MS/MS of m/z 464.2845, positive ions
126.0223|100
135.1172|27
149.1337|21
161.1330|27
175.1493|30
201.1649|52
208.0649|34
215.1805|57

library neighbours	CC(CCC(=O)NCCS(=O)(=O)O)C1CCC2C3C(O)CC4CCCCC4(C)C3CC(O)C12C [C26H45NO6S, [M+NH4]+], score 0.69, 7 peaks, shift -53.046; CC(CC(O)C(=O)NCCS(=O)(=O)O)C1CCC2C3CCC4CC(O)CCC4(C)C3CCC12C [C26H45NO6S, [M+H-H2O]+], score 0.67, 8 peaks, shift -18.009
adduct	[M+H-2H2O]+
candidate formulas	C24H48ClFNO4P (-2.0 ppm), C22H42ClN9S (+2.2 ppm), C26H45NO6S (+3.2 ppm); 52 CHNOPSFCl formulas within 5 ppm
formula	C26H45NO6S
fragments	215.1805 C16H23+, 208.0649 C7H14NO4S+, 201.1649 C15H21+, 175.1493 C13H19+, 126.0223 C2H8NO3S+
class	Steroids and steroid derivatives / Bile acids, alcohols and derivatives
np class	Terpenoids > Steroids
smiles	CC(CCC(=O)NCCS(=O)(=O)O)C1CCC2C3C(O)CC4CC(O)CCC4(C)C3CCC12C
main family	Hominidae
instrument	Orbitrap ID-X
collision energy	30% (normalized)
